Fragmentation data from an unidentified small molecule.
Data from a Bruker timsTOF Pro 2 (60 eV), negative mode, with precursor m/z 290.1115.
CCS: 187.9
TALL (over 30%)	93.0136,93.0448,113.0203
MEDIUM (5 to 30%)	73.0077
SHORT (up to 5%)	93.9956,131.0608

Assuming [M-H]-, subtracting the adduct gives 290.1115 + 1.0073 = 291.1188 Da for the neutral.
Mass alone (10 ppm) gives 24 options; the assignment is C15H15F2N3O, error +1.6 ppm, RDBE 9.
Candidate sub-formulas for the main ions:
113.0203 C6H3F2-, loss of C9H11N3O
93.0448 C5H5N2-, loss of C10H9F2NO
93.0136 C6H2F-, loss of C9H12FN3O
73.0077 C6H-, loss of C9H13F2N3O
Name: 1-[1-(3,4-difluorophenyl)ethyl]-1-methyl-3-(pyridin-4-yl)urea; Formula: C15H15F2N3O; SMILES: CC(c1ccc(F)c(F)c1)N(C)C(=O)Nc1ccncc1
